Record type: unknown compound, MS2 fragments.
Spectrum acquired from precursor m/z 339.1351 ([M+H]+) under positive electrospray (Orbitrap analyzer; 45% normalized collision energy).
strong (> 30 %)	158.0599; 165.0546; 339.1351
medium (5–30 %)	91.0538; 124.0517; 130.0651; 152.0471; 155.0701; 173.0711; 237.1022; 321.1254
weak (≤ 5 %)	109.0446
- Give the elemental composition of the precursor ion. C19H19N2O4+
- Key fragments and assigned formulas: 237.1022 C15H13N2O+, 165.0546 C9H9O3+, 152.0471 C8H8O3+, 124.0517 C7H8O2+, 91.0538 C7H7+
- Label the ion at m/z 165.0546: C9H9O3+
- MolecularFormula: C19H18N2O4
- Substructure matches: ester, benzene ring
- In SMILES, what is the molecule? CCCOC(=O)c1ccc(OCc2nnc(-c3ccccc3)o2)cc1
